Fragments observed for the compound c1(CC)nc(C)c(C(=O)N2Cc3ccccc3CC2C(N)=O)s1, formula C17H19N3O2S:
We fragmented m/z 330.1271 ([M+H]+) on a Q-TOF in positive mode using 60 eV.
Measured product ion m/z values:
(70.9954,0.69);
(73.0110,0.19);
(77.0390,0.03) <C6H5+>;
(85.0108,0.03);
(100.0218,0.03) <C4H6NS+>;
(103.0548,0.05) <C8H7+>;
(105.0705,0.06) <C8H9+>;
(113.0295,0.75) <C5H7NS+>;
(115.0542,0.18) <C9H7+>;
(117.0577,0.17) <C8H7N+>;
(126.0375,1.00) <C6H8NS+>;
(128.0529,0.44) <C6H10NS+>;
(130.0652,0.81) <C9H8N+>;
(132.0809,0.59) <C9H10N+>;
(154.0325,0.34) <C7H8NOS+>;
(187.0498,0.02) <C10H7N2O2+>
Collision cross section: 178.6
